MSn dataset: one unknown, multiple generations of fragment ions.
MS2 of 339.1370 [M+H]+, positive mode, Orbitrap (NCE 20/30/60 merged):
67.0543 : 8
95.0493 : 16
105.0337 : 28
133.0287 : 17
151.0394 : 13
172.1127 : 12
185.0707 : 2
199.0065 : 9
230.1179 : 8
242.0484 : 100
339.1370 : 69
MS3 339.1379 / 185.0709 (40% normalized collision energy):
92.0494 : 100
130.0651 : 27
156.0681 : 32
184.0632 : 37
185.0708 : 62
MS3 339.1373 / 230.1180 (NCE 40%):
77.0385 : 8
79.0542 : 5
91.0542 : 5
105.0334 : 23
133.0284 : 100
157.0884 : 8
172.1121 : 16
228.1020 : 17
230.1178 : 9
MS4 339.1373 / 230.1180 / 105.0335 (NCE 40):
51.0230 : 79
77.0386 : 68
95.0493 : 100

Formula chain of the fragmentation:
C16H23N2O4S+, minus C2H7NO2S gives C14H16NO2+, minus C7H11NO gives C7H5O+
{"formula": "C16H22N2O4S", "smiles": "C=C1CCN(C(=O)c2ccc(OC)c(S(=O)(=O)N(C)C)c2)CC1"}
